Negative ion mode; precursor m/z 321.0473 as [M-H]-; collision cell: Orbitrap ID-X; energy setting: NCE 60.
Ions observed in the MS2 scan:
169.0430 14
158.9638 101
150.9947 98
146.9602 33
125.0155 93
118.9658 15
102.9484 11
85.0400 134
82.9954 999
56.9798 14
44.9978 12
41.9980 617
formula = C15H15ClN2O2S
smiles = O=C(Cc1ccc(Cl)cc1)NCCNC(=O)c1cccs1
